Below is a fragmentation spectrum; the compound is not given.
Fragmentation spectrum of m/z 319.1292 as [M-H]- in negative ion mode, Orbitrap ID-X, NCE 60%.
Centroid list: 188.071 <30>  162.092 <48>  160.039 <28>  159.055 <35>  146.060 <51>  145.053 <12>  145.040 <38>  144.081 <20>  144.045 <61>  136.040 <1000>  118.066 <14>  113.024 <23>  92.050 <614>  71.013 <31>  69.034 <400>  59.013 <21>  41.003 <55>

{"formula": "C16H20N2O5", "smiles": "O=C(O)CCCC(=O)Nc1ccccc1C(=O)N1CCOCC1", "name": "5-[2-(4-morpholinylcarbonyl)anilino]-5-oxopentanoic acid"}
